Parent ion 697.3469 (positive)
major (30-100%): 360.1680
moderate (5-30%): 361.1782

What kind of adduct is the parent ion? [2M+Na]+. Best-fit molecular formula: C20H23N3O2. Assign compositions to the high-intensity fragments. 360.1680 C20H23N3NaO2+. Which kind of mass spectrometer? Bruker timsTOF Pro 2. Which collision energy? 20 eV. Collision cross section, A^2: 261.5.
